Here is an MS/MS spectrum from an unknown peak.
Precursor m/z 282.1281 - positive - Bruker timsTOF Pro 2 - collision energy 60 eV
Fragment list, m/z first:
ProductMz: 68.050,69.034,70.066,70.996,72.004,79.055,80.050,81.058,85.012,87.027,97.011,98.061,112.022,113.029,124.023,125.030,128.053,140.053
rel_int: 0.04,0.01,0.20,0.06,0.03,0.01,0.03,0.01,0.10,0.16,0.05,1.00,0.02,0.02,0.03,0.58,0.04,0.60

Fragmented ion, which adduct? [M+H]+
Determine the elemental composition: C13H19N3O2S
Assigned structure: CCc1cnc(CCNC(=O)C2CCC(=O)N2C)s1
